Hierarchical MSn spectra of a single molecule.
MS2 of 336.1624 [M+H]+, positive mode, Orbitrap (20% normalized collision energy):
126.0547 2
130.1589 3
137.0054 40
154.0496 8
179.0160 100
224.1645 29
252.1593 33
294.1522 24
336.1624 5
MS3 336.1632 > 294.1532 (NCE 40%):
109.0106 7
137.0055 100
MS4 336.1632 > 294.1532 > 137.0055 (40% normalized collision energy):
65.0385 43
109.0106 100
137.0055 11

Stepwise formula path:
C18H26NO3S+ -(C2H2O)-> C16H24NO2S+ -(C9H19NO)-> C7H5OS+
formula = C18H25NO3S
smiles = OC1=C(C(C)=O)C(c2cccs2)N(CC(CC)CCCC)C1=O
